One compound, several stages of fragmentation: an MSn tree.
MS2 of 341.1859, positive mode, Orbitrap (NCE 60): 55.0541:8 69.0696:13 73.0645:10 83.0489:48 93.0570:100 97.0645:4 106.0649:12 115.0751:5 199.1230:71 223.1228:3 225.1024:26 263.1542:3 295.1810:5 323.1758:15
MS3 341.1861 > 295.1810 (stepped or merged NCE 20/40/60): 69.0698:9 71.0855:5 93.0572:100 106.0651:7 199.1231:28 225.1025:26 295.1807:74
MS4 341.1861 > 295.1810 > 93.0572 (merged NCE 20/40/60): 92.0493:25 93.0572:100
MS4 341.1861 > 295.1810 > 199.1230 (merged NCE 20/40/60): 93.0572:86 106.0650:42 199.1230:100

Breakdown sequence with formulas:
C20H25N2O3+ -(CH2O2)-> C19H23N2O+ -(C13H16NO)-> C6H7N+
C20H25N2O3+ -(CH2O2)-> C19H23N2O+ -(C6H8O)-> C13H15N2+
1. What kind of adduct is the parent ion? [M+H]+
2. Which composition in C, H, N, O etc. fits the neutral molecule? C20H24N2O3
3. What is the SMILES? CC(C)(CC(=O)O)CC(=O)Nc1cccc(CCc2ccncc2)c1
